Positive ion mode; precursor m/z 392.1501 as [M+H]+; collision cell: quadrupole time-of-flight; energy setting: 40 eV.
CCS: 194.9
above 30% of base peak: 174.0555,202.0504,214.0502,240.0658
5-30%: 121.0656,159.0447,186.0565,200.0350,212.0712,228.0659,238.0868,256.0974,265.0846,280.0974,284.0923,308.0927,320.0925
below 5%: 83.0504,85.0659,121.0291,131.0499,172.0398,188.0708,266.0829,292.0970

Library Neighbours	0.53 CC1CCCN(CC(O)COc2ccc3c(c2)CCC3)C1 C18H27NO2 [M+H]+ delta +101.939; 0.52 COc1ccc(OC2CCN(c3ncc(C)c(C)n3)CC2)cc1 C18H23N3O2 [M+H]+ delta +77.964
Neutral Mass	391.1420
Candidate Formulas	C23H21NO5 (+2.2 ppm), C11H25N3O12 (-2.6 ppm), C13H19F2N7O5 (+3.2 ppm), C11H27FN5O5PS (-6.7 ppm); 117 CHNOPSFCl formulas within 10 ppm
Formula	C23H21NO5
Fragments	308.0927 C18H14NO4+, 240.0658 C14H10NO3+, 214.0502 C12H8NO3+, 212.0712 C13H10NO2+, 202.0504 C11H8NO3+, 174.0555 C10H8NO2+, 159.0447 C10H7O2+, 121.0656 C8H9O+
Groups	lactam; methoxy; benzene ring
Smiles	COc1ccc(C2c3c(oc4ccccc4c3=O)C(=O)N2CC2CCCO2)cc1
